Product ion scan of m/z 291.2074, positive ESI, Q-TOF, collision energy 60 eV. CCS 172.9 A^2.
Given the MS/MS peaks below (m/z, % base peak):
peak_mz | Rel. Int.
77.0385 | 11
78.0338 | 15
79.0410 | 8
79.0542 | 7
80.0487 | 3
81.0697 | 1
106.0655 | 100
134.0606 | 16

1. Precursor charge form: [M+H]+
2. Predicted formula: C17H26N2O2
3. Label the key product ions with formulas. 134.0606 C8H8NO+, 106.0655 C7H8N+, 78.0338 C5H4N+
4. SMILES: CC(C(=O)NCC1CCOC1C(C)(C)C)c1cccnc1
